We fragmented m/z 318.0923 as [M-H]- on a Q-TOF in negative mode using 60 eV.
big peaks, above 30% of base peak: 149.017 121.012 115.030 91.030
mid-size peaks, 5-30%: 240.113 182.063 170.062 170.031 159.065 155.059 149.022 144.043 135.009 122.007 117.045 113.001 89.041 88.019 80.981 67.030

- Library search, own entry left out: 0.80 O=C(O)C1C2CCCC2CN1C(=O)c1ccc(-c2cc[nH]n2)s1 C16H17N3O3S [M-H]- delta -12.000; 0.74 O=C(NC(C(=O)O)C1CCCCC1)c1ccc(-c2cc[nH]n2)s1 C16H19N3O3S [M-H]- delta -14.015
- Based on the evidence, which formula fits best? C15H17N3O3S
- Seeing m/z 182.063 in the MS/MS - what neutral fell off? C6H4N2O2
- Resolved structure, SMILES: O=C(c1ccc(-c2cc[nH]n2)s1)N1CCC(C)CC1C(=O)O
